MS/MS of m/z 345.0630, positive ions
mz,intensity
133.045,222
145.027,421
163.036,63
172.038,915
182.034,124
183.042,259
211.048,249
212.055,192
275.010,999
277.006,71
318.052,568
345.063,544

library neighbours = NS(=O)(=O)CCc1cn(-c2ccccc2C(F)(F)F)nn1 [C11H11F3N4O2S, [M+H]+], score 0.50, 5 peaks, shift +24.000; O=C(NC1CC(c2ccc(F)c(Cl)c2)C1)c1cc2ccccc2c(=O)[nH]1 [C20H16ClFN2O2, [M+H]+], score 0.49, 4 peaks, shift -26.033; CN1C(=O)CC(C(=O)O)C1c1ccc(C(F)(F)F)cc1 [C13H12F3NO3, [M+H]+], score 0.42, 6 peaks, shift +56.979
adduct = [M+H]+
formula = C13H11F3N4O2S
neutral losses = CHN (hydrogen cyanide) to 318.052
smiles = CN(CC#N)S(=O)(=O)c1cnn(-c2cccc(C(F)(F)F)c2)c1
instrument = Bruker timsTOF Pro 2
collision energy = stepped 20/40/60 eV
ccs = 173.7
